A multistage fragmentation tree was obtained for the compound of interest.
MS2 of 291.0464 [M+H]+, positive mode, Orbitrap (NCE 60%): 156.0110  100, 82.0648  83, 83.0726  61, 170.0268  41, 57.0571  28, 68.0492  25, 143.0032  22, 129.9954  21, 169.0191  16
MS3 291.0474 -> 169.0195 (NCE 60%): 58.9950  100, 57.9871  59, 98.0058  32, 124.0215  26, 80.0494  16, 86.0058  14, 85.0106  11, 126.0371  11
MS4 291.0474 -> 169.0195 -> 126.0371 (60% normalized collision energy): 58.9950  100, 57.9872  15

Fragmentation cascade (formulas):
C10H15N2O4S2+ -(C3H8NO2S)-> C7H7NO2S+
Question: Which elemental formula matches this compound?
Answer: C10H14N2O4S2
Question: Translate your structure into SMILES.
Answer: O=S(C)(=O)N1CCC(c2ncc(C(=O)O)s2)CC1
